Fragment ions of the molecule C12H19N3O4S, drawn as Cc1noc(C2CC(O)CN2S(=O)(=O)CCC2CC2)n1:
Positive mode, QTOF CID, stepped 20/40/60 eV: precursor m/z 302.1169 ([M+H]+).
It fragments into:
302.1170 3 C12H20N3O4S+
218.0851 100 C9H16NO3S+
154.1232 20
136.1126 2
86.0603 20 C4H8NO+
